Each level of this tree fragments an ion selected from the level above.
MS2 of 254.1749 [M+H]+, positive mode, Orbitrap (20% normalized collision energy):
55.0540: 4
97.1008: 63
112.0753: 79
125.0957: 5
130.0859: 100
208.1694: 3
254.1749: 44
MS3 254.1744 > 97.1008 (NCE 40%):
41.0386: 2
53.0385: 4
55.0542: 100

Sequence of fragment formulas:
C14H24NO3+ -(C7H11NO3)-> C7H13+
Formula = C14H23NO3
Smiles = O=C(O)C1CCC(NC(=O)C2CCCCCC2)C1
